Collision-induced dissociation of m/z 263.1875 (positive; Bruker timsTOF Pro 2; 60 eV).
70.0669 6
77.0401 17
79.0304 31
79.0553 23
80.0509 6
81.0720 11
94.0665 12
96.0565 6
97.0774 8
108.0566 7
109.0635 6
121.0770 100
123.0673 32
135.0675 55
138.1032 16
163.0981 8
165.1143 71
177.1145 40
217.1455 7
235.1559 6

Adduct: [M+H]+
Which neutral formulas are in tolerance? C11H23FN4O2 (-1.1 ppm), C12H27N2O2P (-3.0 ppm), C14H22N4O (+3.3 ppm), C14H30S2 (+5.1 ppm), C13H26O5 (+8.4 ppm); 8 CHNOPSFCl formulas within 10 ppm
Which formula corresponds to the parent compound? C14H22N4O
Assign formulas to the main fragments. 177.1145 C9H13N4+; 165.1143 C8H13N4+; 138.1032 C7H12N3+; 135.0675 C6H7N4+; 123.0673 C5H7N4+; 79.0553 C6H7+; 79.0304 C4H3N2+; 77.0401 C6H5+
Q: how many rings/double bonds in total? 6
What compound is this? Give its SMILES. OCC1(CNc2cc(N3CCCC3)ncn2)CCC1
Identify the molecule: [1-({[6-(pyrrolidin-1-yl)pyrimidin-4-yl]amino}methyl)cyclobutyl]methanol
